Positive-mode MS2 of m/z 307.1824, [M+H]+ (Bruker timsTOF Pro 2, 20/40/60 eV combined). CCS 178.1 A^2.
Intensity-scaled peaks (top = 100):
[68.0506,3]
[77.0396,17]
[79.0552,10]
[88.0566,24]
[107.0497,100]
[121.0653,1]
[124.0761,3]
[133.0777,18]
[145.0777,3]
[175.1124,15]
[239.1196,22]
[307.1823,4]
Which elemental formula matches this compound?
C17H23FN2O2
Structural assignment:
O=C(NCc1ccccc1OC1CCCC1)C1CC(F)CN1
